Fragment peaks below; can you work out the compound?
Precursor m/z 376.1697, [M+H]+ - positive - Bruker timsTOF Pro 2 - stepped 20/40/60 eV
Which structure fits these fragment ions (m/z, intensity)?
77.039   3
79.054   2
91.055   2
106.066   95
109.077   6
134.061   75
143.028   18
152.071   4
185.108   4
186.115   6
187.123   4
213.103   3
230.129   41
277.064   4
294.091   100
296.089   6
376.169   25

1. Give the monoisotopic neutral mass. 375.1617
2. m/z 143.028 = C5H7N2OS+
3. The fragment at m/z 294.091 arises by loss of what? C6H10
4. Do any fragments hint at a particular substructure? 91.055 = benzyl/tropylium, 77.039 = phenyl
5. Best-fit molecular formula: C19H25N3O3S
6. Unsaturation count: 9
7. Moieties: amide, benzene ring, imidazole
8. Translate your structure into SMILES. Cc1nc(S(=O)(=O)Cc2ccc(C(N)=O)cc2)n(C2CCCCC2)c1C
9. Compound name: 4-{[(1-cyclohexyl-4,5-dimethyl-1H-imidazol-2-yl)sulfonyl]methyl}benzamide
